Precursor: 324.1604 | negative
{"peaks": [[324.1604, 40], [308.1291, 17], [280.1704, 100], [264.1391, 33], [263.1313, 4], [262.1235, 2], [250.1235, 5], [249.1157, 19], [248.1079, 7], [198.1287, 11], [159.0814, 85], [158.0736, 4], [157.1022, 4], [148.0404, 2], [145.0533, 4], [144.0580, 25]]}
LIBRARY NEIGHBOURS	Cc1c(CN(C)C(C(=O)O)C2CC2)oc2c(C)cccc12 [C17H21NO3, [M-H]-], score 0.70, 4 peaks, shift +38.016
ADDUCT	[M-H]-
CANDIDATE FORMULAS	C20H23NO3 (-0.4 ppm), C11H25FN5O3P (-0.7 ppm), C15H26F3NOS (-3.2 ppm), C15H32ClNS2 (+3.7 ppm), C13H20FN7O2 (+4.4 ppm); 16 CHNOPSFCl formulas within 5 ppm
FORMULA	C20H23NO3
PRECURSOR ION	C20H22NO3-
FRAGMENTS	280.1704 C19H22NO-; 264.1391 C18H18NO-; 249.1157 C17H15NO-
SMILES	Cc1cc(C)c(-c2c(O)[nH]c3c(c2=O)C(=O)CC(C)(C)C3)c(C)c1
INSTRUMENT	Orbitrap ID-X, MSn scans merged into one pseudo-MS2
COLLISION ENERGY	NCE 20/40/60 merged
